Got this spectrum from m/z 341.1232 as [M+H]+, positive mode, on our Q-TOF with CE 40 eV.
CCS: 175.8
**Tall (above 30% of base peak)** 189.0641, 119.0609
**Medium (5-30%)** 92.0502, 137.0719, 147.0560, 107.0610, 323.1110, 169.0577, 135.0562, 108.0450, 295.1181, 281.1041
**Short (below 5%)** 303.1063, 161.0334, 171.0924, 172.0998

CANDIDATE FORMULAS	C10H13FN10O3 (+0.9 ppm), C17H19ClF2N2O (+1.5 ppm), C8H15F3N10S (+1.6 ppm), C7H17ClF4N8O (+2.7 ppm), C15H15F3N4O2 (+3.6 ppm); 73 CHNOPSFCl formulas within 10 ppm
FORMULA	C15H15F3N4O2
RDBE	9
SMILES	O=C(Cn1nc(C(F)(F)F)c2c1CCC2)Nc1cnccc1CO
